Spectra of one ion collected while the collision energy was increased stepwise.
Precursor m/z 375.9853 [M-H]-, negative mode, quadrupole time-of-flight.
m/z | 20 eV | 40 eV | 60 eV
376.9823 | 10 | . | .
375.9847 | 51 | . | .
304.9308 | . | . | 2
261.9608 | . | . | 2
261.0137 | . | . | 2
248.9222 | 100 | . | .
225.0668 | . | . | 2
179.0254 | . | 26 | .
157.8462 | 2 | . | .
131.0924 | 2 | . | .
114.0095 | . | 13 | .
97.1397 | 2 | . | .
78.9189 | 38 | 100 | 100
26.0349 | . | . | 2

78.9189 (Br-) becomes the base peak at high energy, while 248.9222 (C7H6BrO3S-) holds that role at low energy.
fragments	248.9222 C7H6BrO3S-, 179.0254 C5H9NO4S-, 78.9189 Br-
formula	C13H16BrNO5S
smiles	COc1ccc(S(=O)(=O)N2CCCCC2C(=O)O)c(Br)c1
